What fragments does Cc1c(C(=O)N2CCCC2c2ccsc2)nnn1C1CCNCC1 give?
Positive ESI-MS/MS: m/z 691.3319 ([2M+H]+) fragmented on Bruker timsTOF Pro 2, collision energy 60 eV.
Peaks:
# m/e,abundance %
82.065,67
84.081,100
123.027,25
136.078,37
137.043,64
166.034,56
235.091,39
235.182,77
249.105,90
263.093,24
346.170,57
CCS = 262.3
